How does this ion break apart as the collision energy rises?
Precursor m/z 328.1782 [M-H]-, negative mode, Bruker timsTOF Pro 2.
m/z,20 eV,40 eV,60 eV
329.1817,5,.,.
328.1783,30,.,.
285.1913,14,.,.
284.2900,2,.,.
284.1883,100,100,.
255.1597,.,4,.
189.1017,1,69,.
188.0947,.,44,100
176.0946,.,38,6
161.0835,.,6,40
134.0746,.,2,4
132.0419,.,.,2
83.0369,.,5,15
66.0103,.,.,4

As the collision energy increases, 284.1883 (C16H22N5-) gives way to 188.0947 (C9H10N5-) as the dominant ion.
1. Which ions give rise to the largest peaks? 284.1883 C16H22N5-; 188.0947 C9H10N5-; 176.0946 C8H10N5-; 161.0835 C8H9N4-
2. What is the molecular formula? C17H23N5O2
3. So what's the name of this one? rac-(3aR,7aR)-2-{5-propyl-[1,2,4]triazolo[1,5-a]pyrimidin-7-yl}-octahydro-1H-isoindole-3a-carboxylic acid
4. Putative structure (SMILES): CCCc1cc(N2CC3CCCCC3(C(=O)O)C2)n2ncnc2n1
